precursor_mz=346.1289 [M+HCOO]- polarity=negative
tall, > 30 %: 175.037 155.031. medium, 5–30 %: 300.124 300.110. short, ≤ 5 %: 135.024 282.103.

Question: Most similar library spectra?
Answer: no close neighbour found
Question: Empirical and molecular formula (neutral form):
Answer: C15H18F3NO2
Question: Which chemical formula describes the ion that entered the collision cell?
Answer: C16H19F3NO4-
Question: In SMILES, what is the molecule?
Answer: FC(F)(F)c1ccc(OCC(=O)NCC2CCC2)c(C)c1
Question: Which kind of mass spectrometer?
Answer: Bruker timsTOF Pro 2
Question: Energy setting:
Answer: 20/40/60 eV combined
Question: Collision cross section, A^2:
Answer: 190.6
